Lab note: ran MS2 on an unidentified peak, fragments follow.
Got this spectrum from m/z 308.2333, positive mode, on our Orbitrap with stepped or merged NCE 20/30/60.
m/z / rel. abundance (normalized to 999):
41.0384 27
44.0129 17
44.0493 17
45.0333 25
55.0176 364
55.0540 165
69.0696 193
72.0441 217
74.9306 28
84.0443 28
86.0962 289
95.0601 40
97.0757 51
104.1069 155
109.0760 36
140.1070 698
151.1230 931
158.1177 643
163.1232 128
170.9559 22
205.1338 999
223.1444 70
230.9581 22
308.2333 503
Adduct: [M+H]+
Formula: C17H29N3O2
Groups: amide; alcohol; pyrazole
Smiles: C=C(C)Cc1c(C)nn(CCC(=O)NC(CO)C(C)C)c1C
